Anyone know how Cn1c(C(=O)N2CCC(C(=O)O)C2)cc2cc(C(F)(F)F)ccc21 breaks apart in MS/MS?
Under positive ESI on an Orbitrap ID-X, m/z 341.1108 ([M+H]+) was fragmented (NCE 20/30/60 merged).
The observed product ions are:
70.0651 305 C4H8N+
98.0600 90 C5H8NO+
142.0498 208 C6H8NO3+
157.0260 675
198.0526 80 C10H7F3N+
226.0475 999 C11H7F3NO+
341.1101 82 C16H16F3N2O3+
